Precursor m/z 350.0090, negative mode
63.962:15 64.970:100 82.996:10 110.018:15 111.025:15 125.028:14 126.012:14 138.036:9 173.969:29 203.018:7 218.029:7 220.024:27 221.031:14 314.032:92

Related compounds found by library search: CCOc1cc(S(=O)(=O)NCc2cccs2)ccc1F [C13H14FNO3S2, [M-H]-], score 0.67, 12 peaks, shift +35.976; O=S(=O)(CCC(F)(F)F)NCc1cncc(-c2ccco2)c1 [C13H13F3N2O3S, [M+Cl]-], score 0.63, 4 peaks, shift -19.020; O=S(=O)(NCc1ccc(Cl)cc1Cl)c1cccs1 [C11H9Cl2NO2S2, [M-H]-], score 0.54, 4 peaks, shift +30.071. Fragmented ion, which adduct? [M+Cl]-. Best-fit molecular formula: C13H14FNO3S2. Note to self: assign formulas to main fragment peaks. 314.032 C13H13FNO3S2-; 173.969 C5H4NO2S2-; 64.970 HO2S-. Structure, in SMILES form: CCOc1ccc(S(=O)(=O)NCc2ccsc2)cc1F. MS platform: Orbitrap ID-X, MSn scans merged into one pseudo-MS2. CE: NCE 15/20/40/60 merged.
